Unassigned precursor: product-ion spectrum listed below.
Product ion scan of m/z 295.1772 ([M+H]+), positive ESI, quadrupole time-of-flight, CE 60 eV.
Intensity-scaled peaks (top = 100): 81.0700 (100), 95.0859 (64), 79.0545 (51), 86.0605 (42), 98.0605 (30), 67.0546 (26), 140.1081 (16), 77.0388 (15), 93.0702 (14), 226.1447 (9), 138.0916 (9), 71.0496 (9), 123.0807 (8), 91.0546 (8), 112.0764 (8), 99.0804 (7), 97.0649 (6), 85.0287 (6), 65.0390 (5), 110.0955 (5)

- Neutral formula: C14H22N4O3
- Elucidated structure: O=C(O)CCC1CCCCN1C(=O)CCCn1cncn1
